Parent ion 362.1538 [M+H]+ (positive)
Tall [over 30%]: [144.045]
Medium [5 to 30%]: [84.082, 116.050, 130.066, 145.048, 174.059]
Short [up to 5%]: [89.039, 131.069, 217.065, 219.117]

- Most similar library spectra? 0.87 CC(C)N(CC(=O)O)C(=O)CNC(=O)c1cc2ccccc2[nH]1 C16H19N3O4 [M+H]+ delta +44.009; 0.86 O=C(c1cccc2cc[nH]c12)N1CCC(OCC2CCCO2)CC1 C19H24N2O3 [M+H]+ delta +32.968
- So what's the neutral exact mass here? 361.1460
- Formula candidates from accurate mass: C18H23N3O3S (+1.4 ppm), C15H24FN3O4S (-1.7 ppm), C13H27ClF2N3O2P (-8.9 ppm); 78 CHNOPSFCl formulas within 10 ppm
- Top-ranked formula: C18H23N3O3S
- Ion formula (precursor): C18H24N3O3S+
- Key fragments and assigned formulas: 174.059 C7H12NO2S+; 144.045 C9H6NO+; 116.050 C8H6N+; 84.082 C5H10N+
- Deduced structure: C1CN(C2CCN(C(=O)c3cc4ccccc4[nH]3)CC2)CCS1(=O)=O
- Instrument: Bruker timsTOF Pro 2
- Which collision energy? 40 eV
- CCS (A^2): 185.8
